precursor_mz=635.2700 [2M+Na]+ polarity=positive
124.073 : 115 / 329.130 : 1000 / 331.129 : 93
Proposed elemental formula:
C16H22N2O2S
Which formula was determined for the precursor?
C32H44N4NaO4S2+
MS2 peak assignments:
329.130 C16H22N2NaO2S+; 124.073 C5H11NNaO+
Functional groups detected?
alcohol; urea; thioether; benzene ring; pyrrolidine
Give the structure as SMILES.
O=C(NCC1SCCc2ccccc21)N1CCCC1CO
Instrument:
Bruker timsTOF Pro 2
Energy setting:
stepped 20/40/60 eV
Collision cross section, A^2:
244.0
